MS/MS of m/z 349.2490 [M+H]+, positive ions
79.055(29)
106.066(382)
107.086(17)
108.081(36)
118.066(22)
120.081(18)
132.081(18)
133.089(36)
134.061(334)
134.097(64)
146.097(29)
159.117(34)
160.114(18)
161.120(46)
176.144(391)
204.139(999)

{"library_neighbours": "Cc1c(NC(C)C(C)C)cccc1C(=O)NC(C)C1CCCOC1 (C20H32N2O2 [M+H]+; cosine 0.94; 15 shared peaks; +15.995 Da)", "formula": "C20H32N2O3", "groups": "amide, alcohol, aniline nitrogen, benzene ring", "smiles": "CC(C)C(C)Nc1cccc(C(=O)NCC(O)C2CCOCC2)c1C", "instrument": "Bruker timsTOF Pro 2", "collision_energy": "40 eV", "ccs": "198.3"}
